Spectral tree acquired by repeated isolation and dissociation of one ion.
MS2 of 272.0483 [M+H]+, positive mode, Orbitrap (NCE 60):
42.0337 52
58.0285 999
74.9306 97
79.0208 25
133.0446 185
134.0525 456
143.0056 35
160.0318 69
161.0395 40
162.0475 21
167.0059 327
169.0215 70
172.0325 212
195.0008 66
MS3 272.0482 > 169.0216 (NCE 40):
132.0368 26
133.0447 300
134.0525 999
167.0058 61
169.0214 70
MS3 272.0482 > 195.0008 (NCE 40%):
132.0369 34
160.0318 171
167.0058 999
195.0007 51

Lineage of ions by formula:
C12H12ClFNO3+ -(C3H5NO3)-> C9H7ClF+
C12H12ClFNO3+ -(C2H7NO2)-> C10H5ClFO+
{"formula": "C12H11ClFNO3", "smiles": "CN1C(=O)CC(C(=O)O)C1c1ccc(Cl)c(F)c1"}
